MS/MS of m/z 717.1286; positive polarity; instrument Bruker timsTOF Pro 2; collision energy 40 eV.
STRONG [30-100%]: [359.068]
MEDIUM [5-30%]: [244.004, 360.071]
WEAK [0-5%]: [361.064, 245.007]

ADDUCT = [2M+H]+
FORMULA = C15H13F3N2O3S
SMILES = Cc1c(C(=O)N2CCC(C(=O)O)C2)sc2nc(C(F)(F)F)ccc12
NAME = 1-[3-methyl-6-(trifluoromethyl)thieno[2,3-b]pyridine-2-carbonyl]pyrrolidine-3-carboxylic acid
